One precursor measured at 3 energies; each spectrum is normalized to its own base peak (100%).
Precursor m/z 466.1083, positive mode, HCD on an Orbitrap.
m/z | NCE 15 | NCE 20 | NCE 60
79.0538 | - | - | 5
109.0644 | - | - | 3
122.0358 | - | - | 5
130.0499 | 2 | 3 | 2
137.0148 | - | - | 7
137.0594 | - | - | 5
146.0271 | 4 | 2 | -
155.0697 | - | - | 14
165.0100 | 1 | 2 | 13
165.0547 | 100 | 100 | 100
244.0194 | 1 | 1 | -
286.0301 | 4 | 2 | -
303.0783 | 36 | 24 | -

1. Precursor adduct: [M+H]+
2. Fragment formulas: 303.0783 C17H16ClO3+; 165.0547 C9H9O3+; 165.0100 C9H6ClO+
3. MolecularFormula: C22H24ClNO6S
4. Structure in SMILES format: COc1ccc(C(=O)CC(SCC(NC(C)=O)C(=O)O)c2ccc(Cl)cc2)cc1OC
